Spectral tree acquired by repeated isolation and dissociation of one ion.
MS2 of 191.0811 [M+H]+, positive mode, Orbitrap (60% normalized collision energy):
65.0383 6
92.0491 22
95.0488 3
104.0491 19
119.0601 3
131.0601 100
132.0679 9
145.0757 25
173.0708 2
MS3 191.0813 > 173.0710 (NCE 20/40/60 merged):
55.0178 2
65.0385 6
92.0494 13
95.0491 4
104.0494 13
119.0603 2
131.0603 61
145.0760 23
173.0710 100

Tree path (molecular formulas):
C10H11N2O2+ -(H2O)-> C10H9N2O+
Formula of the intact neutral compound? C10H10N2O2
Top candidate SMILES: O=C(O)CCc1nc2ccccc2[nH]1
Which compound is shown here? Procodazole
